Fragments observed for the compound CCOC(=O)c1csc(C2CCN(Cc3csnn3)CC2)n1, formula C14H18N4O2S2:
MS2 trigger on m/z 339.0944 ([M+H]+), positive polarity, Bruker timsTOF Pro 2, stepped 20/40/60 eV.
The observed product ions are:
m/z (Th),height,Ion
339.095,100,C14H19N4O2S2+
154.069,38,C8H12NS+
241.101,30,C11H17N2O2S+
195.059,27,C9H11N2OS+
311.089,19,
253.101,19,C12H17N2O2S+
70.996,18,
96.081,16,C6H10N+
182.028,11,C8H8NO2S+
167.064,8,C8H11N2S+
167.028,8,
82.066,7,C5H8N+
120.081,6,
210.059,6,C10H12NO2S+
265.047,5,
139.035,5,
196.054,4,
239.086,4,C11H15N2O2S+
111.986,4,C4H2NOS+
